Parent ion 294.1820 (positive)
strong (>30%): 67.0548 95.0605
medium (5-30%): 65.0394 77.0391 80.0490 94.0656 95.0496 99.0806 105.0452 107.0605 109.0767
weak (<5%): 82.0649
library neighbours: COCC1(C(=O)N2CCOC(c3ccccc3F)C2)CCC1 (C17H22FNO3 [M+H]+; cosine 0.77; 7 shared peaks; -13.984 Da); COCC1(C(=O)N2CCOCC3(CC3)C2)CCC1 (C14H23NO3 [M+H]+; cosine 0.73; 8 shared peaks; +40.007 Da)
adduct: [M+H]+
formula: C15H23N3O3
groups: amide; methoxy; morpholine; pyrazole
smiles: n1cc(C2CN(C(=O)C3(COC)CCC3)CCO2)cn1C
instrument: Bruker timsTOF Pro 2
collision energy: 60 eV
ccs: 168.1
